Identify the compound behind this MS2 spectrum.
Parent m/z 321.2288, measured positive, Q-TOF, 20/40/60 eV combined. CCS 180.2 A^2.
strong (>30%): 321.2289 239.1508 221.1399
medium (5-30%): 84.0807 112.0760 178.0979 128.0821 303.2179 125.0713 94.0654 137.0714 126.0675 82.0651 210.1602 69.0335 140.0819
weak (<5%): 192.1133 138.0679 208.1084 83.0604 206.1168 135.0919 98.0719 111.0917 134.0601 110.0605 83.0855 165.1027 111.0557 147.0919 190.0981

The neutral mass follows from [M+H]+ as 321.2288 - 1.0073 = 320.2215 Da.
Note: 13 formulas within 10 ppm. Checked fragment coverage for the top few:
C17H28N4O2 +0.9 ppm, 100%
C10H28N10S -1.2 ppm, 42%
C12H29ClN8 +3.6 ppm, 58%
C16H32O6 +5.1 ppm, 39%
C10H25FN10O +5.7 ppm, 63%
Looks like C17H28N4O2 is the answer: fragments fit, +0.9 ppm, RDBE 6.
Fragment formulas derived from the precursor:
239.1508 C11H19N4O2+, loss of C6H10
221.1399 C11H17N4O+, loss of C6H12O
178.0979 C9H12N3O+, loss of C8H17NO
112.0760 C6H10NO+, loss of C11H19N3O
84.0807 C5H10N+, loss of C12H19N3O2
Name: N-(2-cyclohexyl-1,5-dimethyl-3-oxo-2,3-dihydro-1H-pyrazol-4-yl)-1-methylpyrrolidine-3-carboxamide; Formula: C17H28N4O2; SMILES: CN1CCC(C(=O)Nc2c(C)n(C)n(C3CCCCC3)c2=O)C1
